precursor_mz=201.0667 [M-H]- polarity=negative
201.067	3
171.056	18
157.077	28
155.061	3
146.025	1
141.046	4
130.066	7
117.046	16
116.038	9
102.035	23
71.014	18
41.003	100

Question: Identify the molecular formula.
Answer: C11H10N2O2
Question: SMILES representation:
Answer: N#Cc1ccccc1N1CC(C(=O)O)C1
Question: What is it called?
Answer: 1-(2-Cyanophenyl)azetidine-3-carboxylic acid
Question: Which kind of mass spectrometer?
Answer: Orbitrap ID-X
Question: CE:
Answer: 30% (normalized)
